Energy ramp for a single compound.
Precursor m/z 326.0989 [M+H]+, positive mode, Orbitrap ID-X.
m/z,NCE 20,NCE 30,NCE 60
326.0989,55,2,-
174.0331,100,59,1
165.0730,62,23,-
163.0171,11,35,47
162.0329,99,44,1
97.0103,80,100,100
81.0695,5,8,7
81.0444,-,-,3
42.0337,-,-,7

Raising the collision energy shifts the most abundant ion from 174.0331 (C5H8N3O2S+) to 97.0103 (C5H5S+).
Q: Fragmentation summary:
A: 174.0331 C5H8N3O2S+; 165.0730 C10H13S+; 162.0329 C4H8N3O2S+; 97.0103 C5H5S+
Q: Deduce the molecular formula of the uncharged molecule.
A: C14H19N3O2S2
Q: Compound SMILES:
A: Cn1cnc(S(=O)(=O)NCC2(c3cccs3)CCCC2)c1
